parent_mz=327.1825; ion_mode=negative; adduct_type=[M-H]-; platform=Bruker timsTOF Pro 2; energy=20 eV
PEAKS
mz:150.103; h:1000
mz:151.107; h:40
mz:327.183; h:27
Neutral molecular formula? C18H24N4O2
Precursor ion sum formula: C18H23N4O2-
Can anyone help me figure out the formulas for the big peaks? 150.103 C8H12N3-
RDBE: 9
Q: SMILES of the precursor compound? c1ccccc1C(COC)NC(=O)N1CCCCC1c1ncc[nH]1
